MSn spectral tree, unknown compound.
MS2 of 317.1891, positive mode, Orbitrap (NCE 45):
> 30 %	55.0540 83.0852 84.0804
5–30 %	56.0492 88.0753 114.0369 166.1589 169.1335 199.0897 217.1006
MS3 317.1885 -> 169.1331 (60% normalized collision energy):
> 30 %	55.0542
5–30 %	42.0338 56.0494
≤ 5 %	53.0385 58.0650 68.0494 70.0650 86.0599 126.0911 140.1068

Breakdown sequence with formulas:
C15H29N2O3S+ -(C6H12O2S)-> C9H17N2O+
Precursor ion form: [M+H]+
Identify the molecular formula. C15H28N2O3S
Annotated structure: C1CCCCC1S(=O)(=O)N1CCC(N2CCOCC2)CC1
Proposed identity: 4-[1-(cyclohexanesulfonyl)piperidin-4-yl]morpholine
